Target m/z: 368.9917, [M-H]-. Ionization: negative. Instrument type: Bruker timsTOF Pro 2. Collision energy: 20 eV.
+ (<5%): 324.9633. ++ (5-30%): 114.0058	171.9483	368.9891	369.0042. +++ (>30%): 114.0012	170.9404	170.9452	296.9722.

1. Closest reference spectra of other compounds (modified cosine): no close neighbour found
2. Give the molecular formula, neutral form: C14H15BrN2O3S
3. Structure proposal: CC(Oc1ccc(Br)cc1)C(=O)NCc1nc(CO)cs1
4. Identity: 2-(4-bromophenoxy)-N-{[4-(hydroxymethyl)-1,3-thiazol-2-yl]methyl}propanamide
